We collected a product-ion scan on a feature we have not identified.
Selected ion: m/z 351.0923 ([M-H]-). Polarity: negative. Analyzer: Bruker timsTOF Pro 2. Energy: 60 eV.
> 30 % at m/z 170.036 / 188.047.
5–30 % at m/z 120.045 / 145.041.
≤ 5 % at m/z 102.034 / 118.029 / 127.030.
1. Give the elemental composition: C18H16N4O2S
2. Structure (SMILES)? Cc1ccc(-c2nnc(NC(=O)c3ccc(C(N)=O)cc3)s2)c(C)c1
